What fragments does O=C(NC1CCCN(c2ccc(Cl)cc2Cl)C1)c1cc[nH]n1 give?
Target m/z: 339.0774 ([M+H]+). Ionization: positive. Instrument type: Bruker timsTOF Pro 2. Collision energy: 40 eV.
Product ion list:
84.0811 101
95.0247 151
164.0268 54
171.9725 188
173.9876 115
178.0408 22
178.0981 130
185.9879 63
186.9955 42
192.0579 45
193.0661 85
200.0034 189
228.0348 999
Ion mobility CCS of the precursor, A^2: 174.0
